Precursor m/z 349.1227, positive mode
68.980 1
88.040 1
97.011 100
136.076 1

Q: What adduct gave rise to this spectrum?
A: [M+H]+
Q: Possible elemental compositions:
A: C17H20N2O4S (+3.0 ppm), C17H20F4OS (-4.8 ppm), C11H23Cl2FN4O3 (+6.6 ppm), C13H24Cl2F2N2O2 (-8.2 ppm), C17H17FN2O5 (+9.4 ppm); 95 CHNOPSFCl formulas within 10 ppm
Q: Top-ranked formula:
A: C17H20N2O4S
Q: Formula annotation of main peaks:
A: 97.011 C5H5S+
Q: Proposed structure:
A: COC(=O)NCCC(=O)N(Cc1cccs1)c1ccc(OC)cc1
Q: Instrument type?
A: Bruker timsTOF Pro 2
Q: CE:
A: 60 eV
Q: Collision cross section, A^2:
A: 181.7
